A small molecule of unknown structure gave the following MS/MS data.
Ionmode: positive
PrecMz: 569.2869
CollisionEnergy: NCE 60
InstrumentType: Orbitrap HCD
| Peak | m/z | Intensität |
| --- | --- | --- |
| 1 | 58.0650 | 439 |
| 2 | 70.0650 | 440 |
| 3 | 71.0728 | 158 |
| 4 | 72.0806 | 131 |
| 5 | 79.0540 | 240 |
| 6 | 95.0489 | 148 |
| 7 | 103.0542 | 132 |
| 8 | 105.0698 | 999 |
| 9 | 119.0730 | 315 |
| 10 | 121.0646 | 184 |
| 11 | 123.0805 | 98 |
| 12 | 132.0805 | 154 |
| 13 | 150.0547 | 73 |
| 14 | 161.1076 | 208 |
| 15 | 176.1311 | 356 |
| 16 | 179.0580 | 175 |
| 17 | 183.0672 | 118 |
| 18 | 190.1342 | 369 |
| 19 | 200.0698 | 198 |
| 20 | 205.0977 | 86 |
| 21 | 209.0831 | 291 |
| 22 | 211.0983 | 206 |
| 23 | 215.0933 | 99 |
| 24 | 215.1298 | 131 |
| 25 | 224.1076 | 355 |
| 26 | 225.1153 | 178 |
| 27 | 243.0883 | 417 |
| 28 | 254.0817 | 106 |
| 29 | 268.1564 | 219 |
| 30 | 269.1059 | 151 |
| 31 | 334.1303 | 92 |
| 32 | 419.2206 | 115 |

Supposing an [M+H]+ ion, M works out to 569.2869 - 1.0073 = 568.2796 Da.
Exam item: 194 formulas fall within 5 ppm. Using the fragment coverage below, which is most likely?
C32H36N6O4 -0.3 ppm, 100%
C23H38FN10O4P -0.5 ppm, 100%
C29H40ClF3N4O2 +0.8 ppm, 100%
Tied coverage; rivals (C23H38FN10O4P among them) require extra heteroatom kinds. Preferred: C32H36N6O4, -0.3 ppm, RDBE 18.
Given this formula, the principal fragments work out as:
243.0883 C12H11N4O2+, loss of C20H26N2O2
224.1076 C15H14NO+, loss of C17H23N5O3
209.0831 C12H9N4+, loss of C20H28N2O4
190.1342 C11H16N3+, loss of C21H21N3O4
176.1311 C11H16N2+, loss of C21H21N4O4
119.0730 C8H9N+, loss of C24H28N5O4
105.0698 C8H9+, loss of C24H28N6O4
70.0650 C4H8N+, loss of C28H29N5O4
58.0650 C3H8N+, loss of C29H29N5O4
Bond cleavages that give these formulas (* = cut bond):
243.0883 *Nc1nccc(N(*)c2ccc(OC)cc2OC)n1
190.1342 *Nc1ccc(N2CCN(C)CC2)cc1
176.1311 *c1ccc(N2CCN(C)CC2)cc1
105.0698 *c1c(C)cccc1C
Which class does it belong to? Piperazines
Confirmed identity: WH-4-023, C32H36N6O4, COc1ccc(N(C(=O)Oc2c(C)cccc2C)c2ccnc(Nc3ccc(N4CCN(C)CC4)cc3)n2)c(OC)c1
Isomers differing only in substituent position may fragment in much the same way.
